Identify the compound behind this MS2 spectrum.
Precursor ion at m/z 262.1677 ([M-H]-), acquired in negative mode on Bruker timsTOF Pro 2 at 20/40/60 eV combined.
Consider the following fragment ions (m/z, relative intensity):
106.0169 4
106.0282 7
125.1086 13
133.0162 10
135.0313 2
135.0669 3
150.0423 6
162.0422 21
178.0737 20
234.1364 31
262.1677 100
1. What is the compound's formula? C13H21N5O
2. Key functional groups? aniline nitrogen; pyrazole; pyrimidine
3. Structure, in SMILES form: C(C)N(CC(CC)CC)c1nc(=O)c2cn[nH]c2[nH]1
